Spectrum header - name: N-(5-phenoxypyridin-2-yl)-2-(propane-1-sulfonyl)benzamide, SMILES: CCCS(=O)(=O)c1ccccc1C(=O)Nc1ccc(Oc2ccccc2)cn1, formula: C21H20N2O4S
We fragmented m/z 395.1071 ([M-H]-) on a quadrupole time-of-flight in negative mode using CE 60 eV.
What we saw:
Big peaks (over 30%): 108.0331 [C5H4N2O-]
Mid-size peaks (5 to 30%): 108.0044 [C6H4S-] / 130.0417 / 209.0276 [C10H9O3S-]
Small peaks (up to 5%): 135.9982 [C7H4OS-] / 143.0493 / 145.0650 / 194.0039 [C9H6O3S-]
Ion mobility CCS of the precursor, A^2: 198.3
